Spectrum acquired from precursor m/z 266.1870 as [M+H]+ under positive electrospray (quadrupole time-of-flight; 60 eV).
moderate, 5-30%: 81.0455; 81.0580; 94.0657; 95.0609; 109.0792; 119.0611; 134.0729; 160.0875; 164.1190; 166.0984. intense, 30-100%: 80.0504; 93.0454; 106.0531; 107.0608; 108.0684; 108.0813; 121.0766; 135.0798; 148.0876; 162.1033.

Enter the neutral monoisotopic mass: 265.1790. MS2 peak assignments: 148.0876 C8H10N3+; 107.0608 C6H7N2+; 106.0531 C6H6N2+; 93.0454 C5H5N2+; 80.0504 C5H6N+. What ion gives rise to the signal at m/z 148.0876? C8H10N3+. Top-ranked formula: C14H23N3O2. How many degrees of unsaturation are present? 5. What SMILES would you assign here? c1(C)cc(N(CC)CC2CCCO2)nc(COC)n1.
